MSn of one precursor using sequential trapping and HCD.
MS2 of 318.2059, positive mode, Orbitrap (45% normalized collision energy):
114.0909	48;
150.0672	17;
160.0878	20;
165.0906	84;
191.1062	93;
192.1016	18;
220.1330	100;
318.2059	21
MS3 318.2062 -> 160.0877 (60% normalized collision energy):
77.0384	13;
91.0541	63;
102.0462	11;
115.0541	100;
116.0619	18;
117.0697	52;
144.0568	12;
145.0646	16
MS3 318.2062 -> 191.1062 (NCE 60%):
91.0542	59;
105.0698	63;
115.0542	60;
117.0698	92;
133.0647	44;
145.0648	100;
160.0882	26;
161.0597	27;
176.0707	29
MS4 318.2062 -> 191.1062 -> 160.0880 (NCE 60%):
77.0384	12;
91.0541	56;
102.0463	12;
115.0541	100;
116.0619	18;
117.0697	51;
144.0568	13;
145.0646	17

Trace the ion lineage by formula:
C19H28NO3+ -(C8H16NO2)-> C11H12O+
C19H28NO3+ -(C7H13NO)-> C12H15O2+ -(CH3O)-> C11H12O+
Adduct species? [M+H]+
Molecular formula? C19H27NO3
SMILES: CCCCC1CN2CCc3cc(OC)c(OC)cc3C2CC1=O
